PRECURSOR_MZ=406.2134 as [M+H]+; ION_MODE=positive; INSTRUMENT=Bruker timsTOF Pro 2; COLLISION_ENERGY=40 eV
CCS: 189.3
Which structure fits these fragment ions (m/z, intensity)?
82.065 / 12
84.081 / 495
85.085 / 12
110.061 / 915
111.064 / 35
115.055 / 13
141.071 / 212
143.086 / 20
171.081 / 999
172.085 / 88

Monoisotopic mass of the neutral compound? 405.2052
Identify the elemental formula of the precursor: C24H28N3O3+
Which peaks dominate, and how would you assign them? 171.081 C12H11O+, 141.071 C11H9+, 110.061 C6H8NO+, 84.081 C5H10N+
Fragment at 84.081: C5H10N+
Precursor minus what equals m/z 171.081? C12H17N3O2
Diagnostic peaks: 84.081 = tetrahydropyridinium (piperidine type)
What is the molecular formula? C24H27N3O3
Double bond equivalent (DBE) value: 13
Notes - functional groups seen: methoxy, urea, benzene ring, pyridine, piperidine
Elucidated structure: COc1ccc2ccccc2c1CNC(=O)N1CCC(Oc2ccncc2C)CC1
